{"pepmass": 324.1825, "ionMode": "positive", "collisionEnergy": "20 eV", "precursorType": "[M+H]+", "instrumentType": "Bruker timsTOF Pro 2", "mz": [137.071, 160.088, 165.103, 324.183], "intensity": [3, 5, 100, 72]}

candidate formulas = C18H21N5O (+1.9 ppm), C14H29NO5S (-4.4 ppm), C14H27ClFN3O2 (-7.3 ppm); 22 CHNOPSFCl formulas within 10 ppm
formula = C18H21N5O
smiles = Cc1cccc2c(NC3CCCOC3c3nccn3C)ncnc12
